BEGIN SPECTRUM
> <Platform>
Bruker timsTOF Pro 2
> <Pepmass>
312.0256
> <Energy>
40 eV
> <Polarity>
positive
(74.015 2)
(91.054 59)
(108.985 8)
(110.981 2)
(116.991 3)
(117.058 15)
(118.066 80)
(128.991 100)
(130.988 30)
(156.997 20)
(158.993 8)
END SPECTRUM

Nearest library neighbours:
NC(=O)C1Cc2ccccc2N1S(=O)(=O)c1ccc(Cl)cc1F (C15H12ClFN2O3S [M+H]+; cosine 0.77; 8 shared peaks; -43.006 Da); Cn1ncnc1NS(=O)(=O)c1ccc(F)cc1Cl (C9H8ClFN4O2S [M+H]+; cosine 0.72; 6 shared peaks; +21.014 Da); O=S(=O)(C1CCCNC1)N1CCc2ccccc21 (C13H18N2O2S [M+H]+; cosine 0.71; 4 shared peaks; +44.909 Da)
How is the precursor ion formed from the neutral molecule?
[M+H-NH3]+
Monoisotopic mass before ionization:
328.0449
Formula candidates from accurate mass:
C14H14ClFN2O2S (+0.1 ppm), C9H11F3N4O4S (-1.3 ppm), C11H9FN4O7 (-2.0 ppm), C9H9ClF4N6O (-4.2 ppm), C14H13FO6S (+9.7 ppm); 107 CHNOPSFCl formulas within 10 ppm
Which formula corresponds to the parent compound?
C14H14ClFN2O2S
Identify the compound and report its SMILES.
NC(CNS(=O)(=O)c1cc(F)ccc1Cl)c1ccccc1
